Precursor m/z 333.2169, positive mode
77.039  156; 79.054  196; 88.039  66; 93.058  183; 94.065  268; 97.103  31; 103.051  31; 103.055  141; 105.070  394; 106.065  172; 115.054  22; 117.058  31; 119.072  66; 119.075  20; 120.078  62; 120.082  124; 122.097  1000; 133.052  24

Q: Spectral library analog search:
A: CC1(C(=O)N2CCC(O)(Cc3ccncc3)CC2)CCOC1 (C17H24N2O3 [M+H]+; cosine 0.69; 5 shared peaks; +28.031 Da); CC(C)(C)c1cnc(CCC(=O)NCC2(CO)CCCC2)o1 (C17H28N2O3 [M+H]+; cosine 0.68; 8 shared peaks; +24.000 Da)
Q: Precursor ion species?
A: [M+H]+
Q: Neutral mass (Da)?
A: 332.2100
Q: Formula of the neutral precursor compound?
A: C19H28N2O3
Q: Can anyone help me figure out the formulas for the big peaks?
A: 122.097 C8H12N+; 105.070 C8H9+; 94.065 C6H8N+
Q: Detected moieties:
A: amide; benzene ring
Q: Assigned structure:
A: CCc1ccccc1NC(=O)CNC(=O)COC1CCCCC1C
Q: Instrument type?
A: Bruker timsTOF Pro 2
Q: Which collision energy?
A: 60 eV
Q: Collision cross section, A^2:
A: 186.1
